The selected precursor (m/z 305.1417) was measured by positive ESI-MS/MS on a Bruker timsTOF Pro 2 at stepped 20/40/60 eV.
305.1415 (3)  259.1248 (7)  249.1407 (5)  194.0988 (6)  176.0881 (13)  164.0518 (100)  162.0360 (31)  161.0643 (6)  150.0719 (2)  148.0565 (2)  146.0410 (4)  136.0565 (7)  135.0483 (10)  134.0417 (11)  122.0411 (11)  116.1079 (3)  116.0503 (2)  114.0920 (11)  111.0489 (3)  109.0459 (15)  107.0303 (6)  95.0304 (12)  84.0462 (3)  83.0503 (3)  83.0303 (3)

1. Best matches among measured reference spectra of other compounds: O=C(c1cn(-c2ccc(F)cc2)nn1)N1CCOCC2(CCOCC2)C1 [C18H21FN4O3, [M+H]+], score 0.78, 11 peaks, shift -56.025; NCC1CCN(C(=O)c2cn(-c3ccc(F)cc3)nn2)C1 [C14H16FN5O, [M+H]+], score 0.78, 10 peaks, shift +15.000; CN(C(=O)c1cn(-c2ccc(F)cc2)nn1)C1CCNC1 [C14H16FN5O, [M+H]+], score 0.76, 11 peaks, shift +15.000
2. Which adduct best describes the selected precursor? [M+H]+
3. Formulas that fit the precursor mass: C17H21ClN2O (+0.6 ppm), C16H21N2O2P (+1.2 ppm), C15H17FN4O2 (+2.9 ppm), C10H23F2N2O4P (-6.3 ppm), C8H14F2N10O (+7.9 ppm); 34 CHNOPSFCl formulas within 10 ppm
4. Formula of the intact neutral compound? C15H17FN4O2
5. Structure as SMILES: c1cc(F)ccc1-n1cc(C(=O)N2CC(C)OC(C)C2)nn1
